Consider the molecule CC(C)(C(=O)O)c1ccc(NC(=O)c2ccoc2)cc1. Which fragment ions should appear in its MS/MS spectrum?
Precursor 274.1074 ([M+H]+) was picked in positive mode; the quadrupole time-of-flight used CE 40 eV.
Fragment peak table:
x 95.013 | i 100; x 135.081 | i 10; x 120.045 | i 7; x 188.071 | i 6; x 92.050 | i 4; x 107.050 | i 4; x 134.098 | i 3
Ion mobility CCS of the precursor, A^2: 166.7
